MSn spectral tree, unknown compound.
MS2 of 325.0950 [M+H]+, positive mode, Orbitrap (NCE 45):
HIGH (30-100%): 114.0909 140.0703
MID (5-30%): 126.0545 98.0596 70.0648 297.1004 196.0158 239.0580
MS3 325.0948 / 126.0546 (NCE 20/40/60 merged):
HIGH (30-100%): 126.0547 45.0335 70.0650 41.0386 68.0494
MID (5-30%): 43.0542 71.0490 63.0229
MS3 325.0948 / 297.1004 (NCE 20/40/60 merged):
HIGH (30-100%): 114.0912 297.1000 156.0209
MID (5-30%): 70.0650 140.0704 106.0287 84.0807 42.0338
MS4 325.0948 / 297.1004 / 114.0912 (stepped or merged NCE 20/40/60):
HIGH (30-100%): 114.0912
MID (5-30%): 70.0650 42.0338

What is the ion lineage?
C15H18ClN2O4+, minus C9H10ClNO2 gives C6H8NO2+
C15H18ClN2O4+, minus CO gives C14H18ClN2O3+, minus C8H6ClNO2 gives C6H12NO+
{"formula": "C15H17ClN2O4", "smiles": "COc1ccc(N2C(=O)CC(N3CCOCC3)C2=O)cc1Cl", "name": "1-(3-chloro-4-methoxyphenyl)-3-(4-morpholinyl)-2,5-pyrrolidinedione"}
